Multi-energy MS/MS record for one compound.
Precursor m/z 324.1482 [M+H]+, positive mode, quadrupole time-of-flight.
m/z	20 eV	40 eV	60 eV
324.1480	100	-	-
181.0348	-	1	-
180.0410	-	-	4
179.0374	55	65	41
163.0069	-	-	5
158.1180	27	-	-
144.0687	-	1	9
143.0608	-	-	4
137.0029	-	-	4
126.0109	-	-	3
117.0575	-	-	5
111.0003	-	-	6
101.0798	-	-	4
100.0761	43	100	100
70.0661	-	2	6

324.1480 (C16H23ClN3O2+) dominates at low energy and 100.0761 (C5H10NO+) at high energy.
Fragments	179.0374 C9H8ClN2+; 158.1180 C8H16NO2+; 100.0761 C5H10NO+
Formula	C16H22ClN3O2
Smiles	COCCC1COCCN1Cc1nc2ccc(Cl)cc2n1C
